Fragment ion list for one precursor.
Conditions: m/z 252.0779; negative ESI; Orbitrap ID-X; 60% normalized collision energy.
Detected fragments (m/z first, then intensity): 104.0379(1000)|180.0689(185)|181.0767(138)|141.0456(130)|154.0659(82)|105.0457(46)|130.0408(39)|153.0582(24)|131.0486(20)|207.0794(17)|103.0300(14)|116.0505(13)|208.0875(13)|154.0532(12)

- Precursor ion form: [M-H]-
- Computed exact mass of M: 253.0851
- Precursor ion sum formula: C14H10N3O2-
- Annotated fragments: 141.0456 C9H5N2-; 130.0408 C7H4N3-
- Annotate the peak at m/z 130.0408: C7H4N3-
- Anyone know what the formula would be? C14H11N3O2
- Output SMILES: O=C(O)c1c[nH]cc1-c1cnn(-c2ccccc2)c1
